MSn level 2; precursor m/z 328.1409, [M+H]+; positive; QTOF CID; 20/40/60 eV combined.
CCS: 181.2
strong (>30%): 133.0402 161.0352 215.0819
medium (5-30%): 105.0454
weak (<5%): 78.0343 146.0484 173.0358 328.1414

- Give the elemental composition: C16H17N5O3
- Output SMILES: CN(Cc1ncon1)C(=O)c1ccc2c(c1)[nH]c(=O)n2CC1CC1
